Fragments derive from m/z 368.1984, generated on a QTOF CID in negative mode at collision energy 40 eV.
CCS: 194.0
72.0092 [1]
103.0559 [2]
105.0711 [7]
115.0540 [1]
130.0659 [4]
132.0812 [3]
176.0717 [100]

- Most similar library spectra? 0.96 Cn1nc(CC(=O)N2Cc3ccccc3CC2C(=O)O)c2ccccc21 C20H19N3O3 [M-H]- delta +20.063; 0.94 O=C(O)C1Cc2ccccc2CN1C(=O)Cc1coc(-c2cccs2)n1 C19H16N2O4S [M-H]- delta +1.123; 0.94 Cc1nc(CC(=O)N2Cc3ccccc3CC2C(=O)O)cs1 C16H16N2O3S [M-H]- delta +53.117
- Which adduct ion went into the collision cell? [M-H]-
- Candidate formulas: C21H27N3O3 (+1.2 ppm), C9H24F5N9O (+8.9 ppm), C18H37Cl2NS (+8.9 ppm); 46 CHNOPSFCl formulas within 10 ppm
- Formula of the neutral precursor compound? C21H27N3O3
- Formula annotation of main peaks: 176.0717 C10H10NO2-; 130.0659 C9H8N-; 105.0711 C8H9-
- Suggested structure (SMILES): Cc1nn(CC(C)C)c(C)c1CC(=O)N1Cc2ccccc2CC1C(=O)O
